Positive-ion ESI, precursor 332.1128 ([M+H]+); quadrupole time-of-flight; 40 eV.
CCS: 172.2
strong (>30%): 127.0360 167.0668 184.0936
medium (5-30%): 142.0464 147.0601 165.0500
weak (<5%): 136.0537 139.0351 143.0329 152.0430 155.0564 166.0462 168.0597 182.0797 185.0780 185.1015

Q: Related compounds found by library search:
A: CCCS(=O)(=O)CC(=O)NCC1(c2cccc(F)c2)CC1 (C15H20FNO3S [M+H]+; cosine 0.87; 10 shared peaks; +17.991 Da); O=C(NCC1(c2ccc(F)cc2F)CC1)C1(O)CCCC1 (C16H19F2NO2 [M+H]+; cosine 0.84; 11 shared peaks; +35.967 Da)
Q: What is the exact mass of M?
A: 331.1054
Q: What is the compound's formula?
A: C15H19F2NO3S
Q: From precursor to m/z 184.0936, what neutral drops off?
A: C5H8O3S
Q: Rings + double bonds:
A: 6
Q: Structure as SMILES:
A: CCCS(=O)(=O)CC(=O)NC(c1cc(F)ccc1F)C1CC1
